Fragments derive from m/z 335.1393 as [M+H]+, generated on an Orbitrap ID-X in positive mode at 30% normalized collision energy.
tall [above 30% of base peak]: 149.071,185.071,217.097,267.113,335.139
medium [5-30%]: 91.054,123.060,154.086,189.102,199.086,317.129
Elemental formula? C20H18N2O3
Which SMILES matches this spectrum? Cc1ccc(NC(=O)c2ccco2)cc1NC(=O)Cc1ccccc1
